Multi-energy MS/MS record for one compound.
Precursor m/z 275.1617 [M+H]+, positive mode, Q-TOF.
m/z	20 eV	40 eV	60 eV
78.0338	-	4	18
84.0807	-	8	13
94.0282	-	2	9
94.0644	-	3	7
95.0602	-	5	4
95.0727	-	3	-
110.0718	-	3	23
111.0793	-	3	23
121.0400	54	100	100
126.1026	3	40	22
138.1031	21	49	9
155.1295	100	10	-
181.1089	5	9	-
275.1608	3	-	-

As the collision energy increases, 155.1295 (C7H15N4+) gives way to 121.0400 (C6H5N2O+) as the dominant ion.
- Main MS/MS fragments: 155.1295 C7H15N4+, 138.1031 C7H12N3+, 126.1026 C6H12N3+, 121.0400 C6H5N2O+, 110.0718 C5H8N3+, 78.0338 C5H4N+
- Elemental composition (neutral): C13H18N6O
- In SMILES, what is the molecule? N(Cc1nnc(C(C)C)n1C)C(=O)Nc1cccnc1
